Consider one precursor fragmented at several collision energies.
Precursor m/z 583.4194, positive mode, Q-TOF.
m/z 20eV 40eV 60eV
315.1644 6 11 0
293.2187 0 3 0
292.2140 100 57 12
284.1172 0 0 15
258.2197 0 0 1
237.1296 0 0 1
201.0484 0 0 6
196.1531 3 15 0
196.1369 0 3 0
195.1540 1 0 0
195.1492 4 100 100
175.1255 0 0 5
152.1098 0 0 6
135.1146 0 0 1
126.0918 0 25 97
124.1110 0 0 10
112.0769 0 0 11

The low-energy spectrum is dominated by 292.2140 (C15H26N5O+), the high-energy spectrum by 195.1492 (C11H19N2O+).
Q: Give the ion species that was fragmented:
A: [2M+H]+
Q: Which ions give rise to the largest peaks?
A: 292.2140 C15H26N5O+, 195.1492 C11H19N2O+, 126.0918 C7H12NO+, 112.0769 C6H10NO+
Q: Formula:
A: C15H25N5O
Q: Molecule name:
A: (2R,3R)-2-cyclopropyl-N-[2-(3-ethyl-4H-1,2,4-triazol-4-yl)ethyl]piperidine-3-carboxamide
Q: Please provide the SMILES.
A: CCc1nncn1CCNC(=O)C1CCCNC1C1CC1
